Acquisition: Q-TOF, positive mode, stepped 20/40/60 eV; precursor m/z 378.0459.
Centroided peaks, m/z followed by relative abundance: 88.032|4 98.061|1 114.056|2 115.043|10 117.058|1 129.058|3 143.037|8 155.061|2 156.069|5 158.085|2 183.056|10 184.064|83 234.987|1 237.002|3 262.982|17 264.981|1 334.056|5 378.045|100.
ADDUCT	[M+H]+
FORMULA	C16H16BrN3O3
SMILES	Cc1cc(C(=O)N2CCCC2C(=O)O)nn1-c1ccc(Br)cc1
